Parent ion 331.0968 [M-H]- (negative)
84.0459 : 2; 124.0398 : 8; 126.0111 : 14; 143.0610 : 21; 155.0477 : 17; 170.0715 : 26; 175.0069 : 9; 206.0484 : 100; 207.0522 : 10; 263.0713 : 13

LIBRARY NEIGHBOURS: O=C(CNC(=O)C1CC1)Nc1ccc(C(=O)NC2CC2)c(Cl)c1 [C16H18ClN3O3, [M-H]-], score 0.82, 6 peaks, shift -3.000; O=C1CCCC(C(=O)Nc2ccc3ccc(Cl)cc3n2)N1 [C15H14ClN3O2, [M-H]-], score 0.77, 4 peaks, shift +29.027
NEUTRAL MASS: 332.1040
CANDIDATE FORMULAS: C16H17ClN4O2 (+0.2 ppm), C10H18F2N2O8 (+2.9 ppm), C15H22Cl2N2O2 (-5.3 ppm); 81 CHNOPSFCl formulas within 10 ppm
FORMULA: C16H17ClN4O2
FRAGMENTS: 263.0713 C12H12ClN4O-; 206.0484 C10H9ClN3-; 175.0069 C9H4ClN2-; 170.0715 C10H8N3-; 143.0610 C9H7N2-; 124.0398 C6H6NO2-
GROUPS: amide; benzene ring; pyrazole; aryl chloride
NAME: N-[1-(3-chlorophenyl)-3-methyl-1H-pyrazol-5-yl]-2-(cyclopropylformamido)acetamide
SMILES: Cc1cc(NC(=O)CNC(=O)C2CC2)n(-c2cccc(Cl)c2)n1
INSTRUMENT: Bruker timsTOF Pro 2
COLLISION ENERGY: 40 eV
CCS: 195.1
